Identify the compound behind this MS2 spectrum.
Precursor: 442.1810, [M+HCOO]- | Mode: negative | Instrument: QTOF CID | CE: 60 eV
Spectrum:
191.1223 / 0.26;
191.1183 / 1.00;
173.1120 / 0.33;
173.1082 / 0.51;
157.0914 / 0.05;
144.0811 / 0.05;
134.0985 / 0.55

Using [M+HCOO]-, the arithmetic 442.1810 - 44.9982 gives 397.1828 Da for M.
We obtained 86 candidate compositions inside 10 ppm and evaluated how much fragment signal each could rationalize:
C15H27N9S2 -0.7 ppm, 100%
C22H27N3O2S +1.0 ppm, 100%
C17H28ClN7S +3.2 ppm, 100%
C22H27N3O2S and C15H27N9S2 explain the fragments about equally well. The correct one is C22H27N3O2S (+1.0 ppm, RDBE 11).
My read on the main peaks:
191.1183 C11H15N2O-, loss of C12H13NO3S
173.1082 C11H13N2-, loss of C12H15NO4S
144.0811 C10H10N-, loss of C13H18N2O4S
134.0985 C9H12N-, loss of C14H16N2O4S
Substructures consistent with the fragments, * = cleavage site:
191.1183 *NCC(=O)Nc1c(C)cc(C)cc1C
134.0985 *Nc1c(C)cc(C)cc1C
Assigned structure Cc1cc(C)c(NC(=O)CNC(=O)CN2CCCSc3ccccc32)c(C)c1; molecular formula C22H27N3O2S.
